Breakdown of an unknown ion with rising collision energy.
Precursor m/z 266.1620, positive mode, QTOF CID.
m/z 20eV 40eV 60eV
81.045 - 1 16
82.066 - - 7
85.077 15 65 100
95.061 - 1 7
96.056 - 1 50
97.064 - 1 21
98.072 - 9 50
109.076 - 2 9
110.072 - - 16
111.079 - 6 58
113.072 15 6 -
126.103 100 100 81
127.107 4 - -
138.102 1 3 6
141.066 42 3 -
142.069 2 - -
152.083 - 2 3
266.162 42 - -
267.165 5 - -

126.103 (C6H12N3+) is most intense at low collision energy but is overtaken by 85.077 (C4H9N2+) at high collision energy.
1. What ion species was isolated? [M+H]+
2. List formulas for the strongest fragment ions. 141.066 C6H9N2O2+; 126.103 C6H12N3+; 113.072 C5H9N2O+; 110.072 C5H8N3+; 98.072 C4H8N3+; 96.056 C4H6N3+; 85.077 C4H9N2+; 81.045 C4H5N2+
3. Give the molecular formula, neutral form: C12H19N5O2
4. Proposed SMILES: CCc1cc(NC(=O)CN2CCNCC2=O)n(C)n1
